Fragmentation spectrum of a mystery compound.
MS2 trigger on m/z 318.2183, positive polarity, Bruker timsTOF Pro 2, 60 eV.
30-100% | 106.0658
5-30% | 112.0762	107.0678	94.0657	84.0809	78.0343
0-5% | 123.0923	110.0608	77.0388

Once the [M+H]+ adduct is accounted for, M = 318.2183 - 1.0073 = 317.2110 Da.
13 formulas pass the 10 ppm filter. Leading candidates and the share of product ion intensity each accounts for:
C18H27N3O2 +2.2 ppm, 100%
C11H24FN9O +7.1 ppm, 100%
C13H25F2N7 -9.2 ppm, 100%
NOTE: C18H27N3O2 and C13H25F2N7 tie on coverage -> reporting C18H27N3O2 (+2.2 ppm, RDBE 7)
Reading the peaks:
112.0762 C6H10NO+, loss of C12H18N2O
106.0658 C7H8N+, loss of C11H20N2O2
94.0657 C6H8N+, loss of C12H20N2O2
84.0809 C5H10N+, loss of C13H18N2O2; tetrahydropyridinium (piperidine type)
78.0343 C5H4N+, loss of C13H24N2O2
Rough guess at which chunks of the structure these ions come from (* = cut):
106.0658 *CCc1ccccn1
94.0657 *Cc1ccccn1
84.0809 *C1CCN(*)CC1
78.0343 *c1ccccn1
Taken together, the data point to 1-(2,2-dimethylpropanoyl)-N-[2-(pyridin-2-yl)ethyl]piperidine-4-carboxamide (C18H27N3O2; CC(C)(C)C(=O)N1CCC(C(=O)NCCc2ccccn2)CC1).
